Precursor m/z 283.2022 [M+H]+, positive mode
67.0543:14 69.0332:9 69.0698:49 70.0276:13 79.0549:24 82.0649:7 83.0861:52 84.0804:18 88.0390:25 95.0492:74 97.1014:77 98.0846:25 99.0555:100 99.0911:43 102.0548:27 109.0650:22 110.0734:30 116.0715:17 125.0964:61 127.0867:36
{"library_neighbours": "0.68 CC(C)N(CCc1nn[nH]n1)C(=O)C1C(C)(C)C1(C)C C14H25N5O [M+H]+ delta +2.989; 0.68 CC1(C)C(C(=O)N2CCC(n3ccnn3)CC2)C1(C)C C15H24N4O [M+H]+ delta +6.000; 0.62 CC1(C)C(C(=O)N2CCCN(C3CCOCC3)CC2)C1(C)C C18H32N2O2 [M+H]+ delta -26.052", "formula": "C15H26N2O3", "precursor_ion": "C15H27N2O3+", "fragments": "125.0964 C8H13O+; 99.0555 C4H7N2O+; 97.1014 C7H13+; 95.0492 C6H7O+; 83.0861 C6H11+", "smiles": "COC(=O)N1CCCN(C(=O)C2C(C)(C)C2(C)C)CC1", "instrument": "Bruker timsTOF Pro 2", "collision_energy": "60 eV", "ccs": "162.2"}
